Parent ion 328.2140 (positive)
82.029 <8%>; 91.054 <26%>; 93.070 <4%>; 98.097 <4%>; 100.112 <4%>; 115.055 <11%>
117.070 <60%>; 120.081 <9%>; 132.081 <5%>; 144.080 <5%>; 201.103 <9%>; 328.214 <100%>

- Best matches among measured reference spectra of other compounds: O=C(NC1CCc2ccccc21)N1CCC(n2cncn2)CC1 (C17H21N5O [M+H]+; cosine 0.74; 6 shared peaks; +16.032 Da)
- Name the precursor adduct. [M+H]+
- Proposed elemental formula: C18H25N5O
- Major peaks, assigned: 201.103 C12H13N2O+; 144.080 C10H10N+; 132.081 C9H10N+; 120.081 C8H10N+; 117.070 C9H9+; 115.055 C9H7+; 98.097 C6H12N+; 91.054 C7H7+
- Moieties: amide; tertiary amine; benzene ring; piperidine
- Structural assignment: CC1CCN(Cc2ccc(CNC(=O)c3cnnn3C)cc2)CC1
- Name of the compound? 1-methyl-N-({4-[(4-methylpiperidin-1-yl)methyl]phenyl}methyl)-1H-1,2,3-triazole-5-carboxamide
- Instrument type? Bruker timsTOF Pro 2
- Collision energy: 20/40/60 eV combined
- Collision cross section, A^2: 175.6
